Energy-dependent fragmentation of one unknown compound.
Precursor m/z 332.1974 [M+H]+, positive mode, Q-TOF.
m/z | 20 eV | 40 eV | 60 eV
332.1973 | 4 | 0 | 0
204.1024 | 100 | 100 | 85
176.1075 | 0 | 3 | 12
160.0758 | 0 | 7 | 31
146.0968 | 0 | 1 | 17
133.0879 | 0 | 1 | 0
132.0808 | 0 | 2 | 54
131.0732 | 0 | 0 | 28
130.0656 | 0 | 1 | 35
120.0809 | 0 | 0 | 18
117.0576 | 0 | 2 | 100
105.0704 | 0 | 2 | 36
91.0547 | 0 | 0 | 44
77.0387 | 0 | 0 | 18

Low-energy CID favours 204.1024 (C12H14NO2+), whereas high-energy CID favours 117.0576 (C8H7N+).
MS2 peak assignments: 204.1024 C12H14NO2+, 176.1075 C11H14NO+, 160.0758 C10H10NO+, 146.0968 C10H12N+, 132.0808 C9H10N+, 131.0732 C9H9N+, 130.0656 C9H8N+, 120.0809 C8H10N+
From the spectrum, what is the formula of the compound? C18H25N3O3
Structure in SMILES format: Cc1cc(C(=O)NC2CCC(=O)NC2C)ccc1N1CCOCC1
